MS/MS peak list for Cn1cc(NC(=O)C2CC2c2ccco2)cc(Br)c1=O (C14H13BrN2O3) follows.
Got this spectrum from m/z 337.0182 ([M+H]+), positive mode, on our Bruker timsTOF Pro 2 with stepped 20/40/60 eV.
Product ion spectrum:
77.039, 212
79.055, 189
95.061, 116
96.069, 78
97.052, 59
107.049, 150
124.063, 219
135.045, 211
187.958, 75
202.982, 569
228.961, 181
254.976, 82
337.019, 1000
Ion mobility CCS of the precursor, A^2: 174.0
